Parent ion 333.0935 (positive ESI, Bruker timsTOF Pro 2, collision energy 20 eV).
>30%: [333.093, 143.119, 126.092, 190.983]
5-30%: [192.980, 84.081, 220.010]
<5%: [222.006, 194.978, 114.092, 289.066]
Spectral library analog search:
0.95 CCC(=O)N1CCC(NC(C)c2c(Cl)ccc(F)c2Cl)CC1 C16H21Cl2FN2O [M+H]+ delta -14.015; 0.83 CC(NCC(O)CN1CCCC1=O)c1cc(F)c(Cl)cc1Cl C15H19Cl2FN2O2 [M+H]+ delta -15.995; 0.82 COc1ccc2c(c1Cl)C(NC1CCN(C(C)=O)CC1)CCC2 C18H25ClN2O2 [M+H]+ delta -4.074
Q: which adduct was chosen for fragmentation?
[M+H]+
Monoisotopic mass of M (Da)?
332.0858
Formulas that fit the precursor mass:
C15H19Cl2FN2O (+1.1 ppm), C9H8F4N10 (-2.2 ppm), C12H15F2N4O3P (+3.7 ppm), C13H14F6O3 (+4.5 ppm), C8H13ClF4N8 (-7.7 ppm); 85 CHNOPSFCl formulas within 10 ppm
Assigned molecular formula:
C15H19Cl2FN2O
Assign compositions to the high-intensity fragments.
190.983 C8H6Cl2F+, 143.119 C7H15N2O+, 126.092 C7H12NO+
Assigned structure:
CC(=O)N1CCC(NC(C)c2c(Cl)ccc(F)c2Cl)CC1
